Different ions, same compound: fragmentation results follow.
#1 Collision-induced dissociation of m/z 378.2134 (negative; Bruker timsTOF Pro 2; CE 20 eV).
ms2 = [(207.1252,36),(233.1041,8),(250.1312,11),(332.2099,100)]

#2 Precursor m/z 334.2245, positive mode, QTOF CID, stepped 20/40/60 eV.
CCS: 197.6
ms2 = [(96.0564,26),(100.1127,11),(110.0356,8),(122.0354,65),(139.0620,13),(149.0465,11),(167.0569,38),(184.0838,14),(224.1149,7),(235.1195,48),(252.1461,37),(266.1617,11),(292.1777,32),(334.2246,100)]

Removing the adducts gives 333.2152 from 378.2134 as [M+HCOO]-, 333.2172 from 334.2245 as [M+H]+.
formula: C17H27N5O2
fragments: from the [M+H]+ precursor, 292.1777 C14H22N5O2+; 252.1461 C11H18N5O2+; 235.1195 C11H15N4O2+; 167.0569 C6H7N4O2+; 122.0354 C5H4N3O+
smiles: C=CCC(CC)NC(=O)Nc1cnn(CC(=O)NC2CCCC2)c1
